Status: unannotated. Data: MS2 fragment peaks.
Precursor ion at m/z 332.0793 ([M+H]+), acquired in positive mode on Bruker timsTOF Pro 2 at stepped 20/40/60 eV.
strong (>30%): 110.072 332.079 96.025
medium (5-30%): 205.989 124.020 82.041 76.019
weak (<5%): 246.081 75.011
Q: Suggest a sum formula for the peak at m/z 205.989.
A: C7H3F3NOS+
Q: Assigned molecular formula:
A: C12H12F3N5OS
Q: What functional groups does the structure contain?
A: amide, thioether, pyridine, trifluoromethyl
Q: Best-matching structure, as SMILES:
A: O=C(NCCCc1nc[nH]n1)c1cccnc1SC(F)(F)F
Q: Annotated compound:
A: N-[3-(1H-1,2,4-triazol-3-yl)propyl]-2-[(trifluoromethyl)sulfanyl]pyridine-3-carboxamide
